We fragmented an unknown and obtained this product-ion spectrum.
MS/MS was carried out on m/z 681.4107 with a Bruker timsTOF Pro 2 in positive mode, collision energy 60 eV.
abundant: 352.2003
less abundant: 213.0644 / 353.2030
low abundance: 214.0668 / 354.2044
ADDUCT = [2M+Na]+
NEUTRAL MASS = 329.2103
PRECURSOR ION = C38H54N6NaO4+
FRAGMENTS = 352.2003 C19H27N3NaO2+; 213.0644 C10H10N2NaO2+
FORMULA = C19H27N3O2
RDBE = 8
GROUPS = amide; urea; benzene ring; pyrrolidine
NAME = N-[2-(3-carbamoylphenyl)ethyl]-2-azaspiro[4.5]decane-2-carboxamide
SMILES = C1CCCCC12CCN(C(=O)NCCc1cccc(C(N)=O)c1)C2
